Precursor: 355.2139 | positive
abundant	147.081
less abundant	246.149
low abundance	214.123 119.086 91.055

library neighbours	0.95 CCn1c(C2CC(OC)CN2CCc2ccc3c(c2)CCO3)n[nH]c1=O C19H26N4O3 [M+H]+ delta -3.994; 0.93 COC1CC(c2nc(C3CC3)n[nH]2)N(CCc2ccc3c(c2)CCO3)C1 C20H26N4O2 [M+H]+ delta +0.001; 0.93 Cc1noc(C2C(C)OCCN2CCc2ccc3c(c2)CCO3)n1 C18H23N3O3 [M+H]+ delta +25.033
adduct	[M+H]+
formula	C20H26N4O2
smiles	COC1CC(c2nnc3n2CCC3)N(CCc2ccc3c(c2)CCO3)C1
instrument	Bruker timsTOF Pro 2
collision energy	40 eV
ccs	183.9
